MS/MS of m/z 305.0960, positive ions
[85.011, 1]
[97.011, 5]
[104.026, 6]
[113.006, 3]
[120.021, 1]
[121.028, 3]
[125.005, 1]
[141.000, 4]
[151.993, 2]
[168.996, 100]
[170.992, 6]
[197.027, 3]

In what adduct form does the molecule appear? [M+H]+. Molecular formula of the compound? C15H16N2O3S. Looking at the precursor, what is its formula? C15H17N2O3S+. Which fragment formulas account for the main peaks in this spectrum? 168.996 C7H5O3S+; 104.026 C7H4O+; 97.011 C5H5S+. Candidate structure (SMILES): CCS(=O)(=O)c1ccccc1C(=O)N(C)c1ccccn1. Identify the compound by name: 2-(ethanesulfonyl)-N-methyl-N-(pyridin-2-yl)benzamide. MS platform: Bruker timsTOF Pro 2. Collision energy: 40 eV. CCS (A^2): 162.9.
